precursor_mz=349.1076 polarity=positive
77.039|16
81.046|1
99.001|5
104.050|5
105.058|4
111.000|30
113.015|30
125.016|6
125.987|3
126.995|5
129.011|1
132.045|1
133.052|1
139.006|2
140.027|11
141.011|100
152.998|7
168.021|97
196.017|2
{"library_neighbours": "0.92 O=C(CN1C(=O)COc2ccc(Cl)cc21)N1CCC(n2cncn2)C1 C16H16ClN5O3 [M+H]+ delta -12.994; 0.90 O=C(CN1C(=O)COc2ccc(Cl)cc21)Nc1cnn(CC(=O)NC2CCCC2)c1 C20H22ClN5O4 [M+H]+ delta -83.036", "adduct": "[M+H]+", "candidate_formulas": "C22H12N4O (-2.3 ppm), C11H23ClFN2O5P (-4.0 ppm), C16H17ClN4O3 (+4.0 ppm), C11H14F6N4O2 (-5.1 ppm), C9H22FN4O5PS (-8.4 ppm); 106 CHNOPSFCl formulas within 10 ppm", "formula": "C16H17ClN4O3", "fragments": "168.021 C8H7ClNO+, 141.011 C7H6ClO+, 113.015 C6H6Cl+", "diagnostic_ions": "125.016 = chlorobenzyl; 77.039 = phenyl", "smiles": "CC(Cn1cccn1)NC(=O)CN1C(=O)COc2ccc(Cl)cc21", "instrument": "Bruker timsTOF Pro 2", "collision_energy": "60 eV"}
